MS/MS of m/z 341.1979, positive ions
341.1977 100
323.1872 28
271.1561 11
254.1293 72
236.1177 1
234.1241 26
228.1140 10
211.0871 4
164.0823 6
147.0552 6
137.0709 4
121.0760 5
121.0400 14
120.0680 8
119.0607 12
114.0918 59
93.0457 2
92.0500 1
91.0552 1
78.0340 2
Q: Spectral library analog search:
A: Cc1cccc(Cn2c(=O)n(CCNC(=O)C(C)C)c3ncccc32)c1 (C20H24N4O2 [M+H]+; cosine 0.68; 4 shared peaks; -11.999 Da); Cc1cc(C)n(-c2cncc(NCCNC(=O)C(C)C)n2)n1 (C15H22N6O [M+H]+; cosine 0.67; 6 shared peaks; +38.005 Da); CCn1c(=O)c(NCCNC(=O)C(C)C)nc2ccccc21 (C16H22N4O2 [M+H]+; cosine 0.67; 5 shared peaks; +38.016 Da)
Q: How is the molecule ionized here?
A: [M+H]+
Q: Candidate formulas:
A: C16H25FN4O3 (-1.3 ppm), C19H24N4O2 (+2.1 ppm), C18H28O6 (+6.0 ppm), C17H23F3N4 (+9.2 ppm); 39 CHNOPSFCl formulas within 10 ppm
Q: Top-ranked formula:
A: C19H24N4O2
Q: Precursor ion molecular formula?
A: C19H25N4O2+
Q: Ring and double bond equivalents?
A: 10
Q: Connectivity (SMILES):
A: Cc1ccc(NC(=O)c2ccc(NCCNC(=O)C(C)C)nc2)cc1
Q: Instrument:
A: Bruker timsTOF Pro 2
Q: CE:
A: stepped 20/40/60 eV
Q: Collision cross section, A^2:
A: 193.9
